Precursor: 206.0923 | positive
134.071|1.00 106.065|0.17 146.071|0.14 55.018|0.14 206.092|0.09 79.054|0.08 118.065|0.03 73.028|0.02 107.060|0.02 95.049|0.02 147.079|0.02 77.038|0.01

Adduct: [M+H]+
Formula: C10H11N3O2
Smiles: Cc1cnc2nn(CCC(=O)O)cc2c1
Instrument: Orbitrap ID-X
Collision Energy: NCE 45%
